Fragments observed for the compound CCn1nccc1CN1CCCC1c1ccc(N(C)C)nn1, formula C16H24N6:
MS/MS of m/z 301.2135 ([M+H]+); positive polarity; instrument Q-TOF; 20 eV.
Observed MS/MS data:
(301.2141,999) [C16H25N6+]; (109.0764,327) [C6H9N2+]; (164.1190,301) [C9H14N3+]; (178.1345,188) [C10H16N3+]; (232.1566,168); (176.1188,156) [C10H14N3+]; (205.1454,155) [C11H17N4+]; (191.1302,114) [C10H15N4+]; (124.0876,96) [C6H10N3+]; (150.1033,24) [C8H12N3+]; (138.1028,22) [C7H12N3+]
